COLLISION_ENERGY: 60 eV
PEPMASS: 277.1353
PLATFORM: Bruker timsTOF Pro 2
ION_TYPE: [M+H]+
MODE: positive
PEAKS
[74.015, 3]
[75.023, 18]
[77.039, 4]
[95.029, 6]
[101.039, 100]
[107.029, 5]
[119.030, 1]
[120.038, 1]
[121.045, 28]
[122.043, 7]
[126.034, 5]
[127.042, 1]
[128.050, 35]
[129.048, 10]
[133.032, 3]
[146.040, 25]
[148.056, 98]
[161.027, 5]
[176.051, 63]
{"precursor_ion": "C15H18FN2O2+", "diagnostic_ions": "77.039 = phenyl", "formula": "C15H17FN2O2", "rdbe": "8", "smiles": "CCOC1CN(C(=O)c2cn(C)c3ccc(F)cc23)C1", "name": "3-(3-ethoxyazetidine-1-carbonyl)-5-fluoro-1-methyl-1H-indole"}
